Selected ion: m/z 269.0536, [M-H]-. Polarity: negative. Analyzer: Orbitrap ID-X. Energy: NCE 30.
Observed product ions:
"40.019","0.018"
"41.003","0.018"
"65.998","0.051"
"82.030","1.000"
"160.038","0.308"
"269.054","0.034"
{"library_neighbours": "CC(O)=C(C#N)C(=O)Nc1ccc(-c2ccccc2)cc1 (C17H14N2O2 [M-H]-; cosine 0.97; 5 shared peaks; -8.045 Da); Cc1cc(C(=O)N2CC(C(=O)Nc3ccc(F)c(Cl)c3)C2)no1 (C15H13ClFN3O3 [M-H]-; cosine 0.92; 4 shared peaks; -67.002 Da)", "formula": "C12H9F3N2O2", "precursor_ion": "C12H8F3N2O2-", "fragments": "160.038 C7H5F3N-; 82.030 C4H4NO-; 65.998 C3NO-", "class": "Anilides", "name": "leflunomide", "smiles": "Cc1oncc1C(=O)Nc1ccc(C(F)(F)F)cc1"}
